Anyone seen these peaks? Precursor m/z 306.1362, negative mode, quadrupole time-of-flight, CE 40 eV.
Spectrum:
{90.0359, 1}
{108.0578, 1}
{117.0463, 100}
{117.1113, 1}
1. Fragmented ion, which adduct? [M-H]-
2. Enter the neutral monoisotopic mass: 307.1433
3. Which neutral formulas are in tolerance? C17H17N5O (+0.5 ppm), C9H18F5N5O (+1.1 ppm), C14H23F2NO2S (+5.6 ppm), C9H18FN7O4 (+9.9 ppm); 24 CHNOPSFCl formulas within 10 ppm
4. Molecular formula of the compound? C17H17N5O
5. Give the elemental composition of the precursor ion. C17H16N5O-
6. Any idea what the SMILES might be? Cc1ccnc(C(NC(=O)Nc2ccc(C#N)cc2)C2CC2)n1
